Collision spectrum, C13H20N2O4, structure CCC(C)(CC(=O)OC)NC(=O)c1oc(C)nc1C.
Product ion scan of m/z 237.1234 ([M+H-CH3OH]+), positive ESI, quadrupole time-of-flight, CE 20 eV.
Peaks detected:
- DOMINANT [30-100%]: 97.066 [C6H9O+] 124.040 [C6H6NO2+] 195.114 [C10H15N2O2+]
- INTERMEDIATE [5-30%]: 96.045 [C5H6NO+] 141.067 [C6H9N2O2+] 237.123 [C12H17N2O3+]
- MINOR [0-5%]: 141.073
